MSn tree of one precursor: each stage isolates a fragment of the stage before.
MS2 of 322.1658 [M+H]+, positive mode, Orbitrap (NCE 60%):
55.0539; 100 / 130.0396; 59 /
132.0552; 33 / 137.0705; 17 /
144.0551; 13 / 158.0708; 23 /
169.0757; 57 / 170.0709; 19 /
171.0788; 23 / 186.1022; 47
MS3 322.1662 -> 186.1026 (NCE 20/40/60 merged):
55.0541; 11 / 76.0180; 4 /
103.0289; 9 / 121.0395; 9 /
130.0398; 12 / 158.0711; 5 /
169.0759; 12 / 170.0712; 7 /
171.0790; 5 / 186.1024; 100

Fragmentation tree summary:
C18H20N5O+ -(C7H8N2O)-> C11H12N3+
Question: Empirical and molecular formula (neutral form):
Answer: C18H19N5O
Question: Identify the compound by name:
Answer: 3-(3-{[(6-cyclopropylpyridazin-3-yl)oxy]methyl}pyrrolidin-1-yl)pyridine-4-carbonitrile
Question: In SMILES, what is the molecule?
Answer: N#Cc1ccncc1N1CCC(COc2ccc(C3CC3)nn2)C1
